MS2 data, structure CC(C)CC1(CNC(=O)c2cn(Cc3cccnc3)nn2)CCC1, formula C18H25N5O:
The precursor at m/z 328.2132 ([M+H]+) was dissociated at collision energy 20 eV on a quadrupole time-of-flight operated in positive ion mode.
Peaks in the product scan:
204.0885 999
159.0557 475
133.0764 473
176.0824 349
328.2134 343
93.0575 335
92.0498 325
300.2074 128
69.0703 120
83.0859 94
187.0619 75
161.0708 74
148.0869 71
131.0612 69
119.0611 54
132.0674 37
121.0760 37
140.1440 35
109.0770 27
272.2116 23
CCS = 187.4
